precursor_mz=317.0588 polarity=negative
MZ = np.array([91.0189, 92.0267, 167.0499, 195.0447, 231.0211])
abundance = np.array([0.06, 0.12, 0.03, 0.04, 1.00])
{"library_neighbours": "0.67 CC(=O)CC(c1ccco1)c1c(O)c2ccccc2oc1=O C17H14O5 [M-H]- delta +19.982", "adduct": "[M-H]-", "formula": "C17H15ClO4", "fragments": "231.0211 C13H8ClO2-, 195.0447 C13H7O2-, 167.0499 C12H7O-, 92.0267 C6H4O-, 91.0189 C6H3O-", "smiles": "c1cc(Cl)ccc1C(=O)c1ccc(OC(C)(C)C(=O)O)cc1", "name": "Fenofibric acid", "instrument": "Orbitrap ID-X, MSn scans merged into one pseudo-MS2", "collision_energy": "stepped or merged NCE 15/20/40/60"}
